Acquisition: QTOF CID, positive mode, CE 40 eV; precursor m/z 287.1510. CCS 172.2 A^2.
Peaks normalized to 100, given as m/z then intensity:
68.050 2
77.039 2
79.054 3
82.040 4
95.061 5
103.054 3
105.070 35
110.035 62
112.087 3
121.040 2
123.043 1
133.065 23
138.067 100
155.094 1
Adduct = [M+H]+
Formula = C15H18N4O2
Groups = urea; benzene ring; pyrazole
Smiles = CCn1cc(NC(=O)NC2CCOc3ccccc32)cn1
